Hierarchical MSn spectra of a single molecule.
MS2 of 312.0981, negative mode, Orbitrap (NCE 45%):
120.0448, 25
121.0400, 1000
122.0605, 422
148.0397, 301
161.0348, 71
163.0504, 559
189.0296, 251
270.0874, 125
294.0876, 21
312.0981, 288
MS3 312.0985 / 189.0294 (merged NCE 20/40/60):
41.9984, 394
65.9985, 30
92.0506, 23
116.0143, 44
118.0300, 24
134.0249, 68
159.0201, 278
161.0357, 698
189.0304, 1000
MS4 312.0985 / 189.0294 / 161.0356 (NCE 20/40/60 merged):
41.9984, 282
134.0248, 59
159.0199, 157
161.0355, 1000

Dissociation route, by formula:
C16H14N3O4-, minus C7H9NO gives C9H5N2O3-, minus CO gives C8H5N2O2-
Which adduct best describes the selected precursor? [M-H]-
Elemental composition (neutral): C16H15N3O4
Structure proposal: c1(C(=O)Nc2ccc3c(c2)NC(=O)CO3)c(C)cc(C)[nH]c1=O
